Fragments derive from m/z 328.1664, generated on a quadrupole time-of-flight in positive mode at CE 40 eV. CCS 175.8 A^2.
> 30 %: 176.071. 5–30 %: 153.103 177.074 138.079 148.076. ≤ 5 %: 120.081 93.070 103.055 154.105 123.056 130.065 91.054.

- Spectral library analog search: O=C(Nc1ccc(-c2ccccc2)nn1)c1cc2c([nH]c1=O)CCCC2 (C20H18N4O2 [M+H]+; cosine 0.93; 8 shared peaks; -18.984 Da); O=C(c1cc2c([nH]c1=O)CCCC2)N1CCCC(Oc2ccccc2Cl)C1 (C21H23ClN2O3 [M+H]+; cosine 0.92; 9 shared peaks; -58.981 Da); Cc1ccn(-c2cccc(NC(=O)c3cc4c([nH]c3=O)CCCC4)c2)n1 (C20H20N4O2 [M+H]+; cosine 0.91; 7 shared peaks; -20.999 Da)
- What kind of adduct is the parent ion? [M+H]+
- Candidate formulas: C11H21N9OS (+0.4 ppm), C18H21N3O3 (+2.5 ppm), C15H25ClF3NO (+4.4 ppm), C14H25F3NO2P (+5.0 ppm); 36 CHNOPSFCl formulas within 10 ppm
- Provide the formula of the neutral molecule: C18H21N3O3
- Annotated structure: CCN(C(=O)c1cc2c([nH]c1=O)CCCC2)c1ccc(OC)nc1
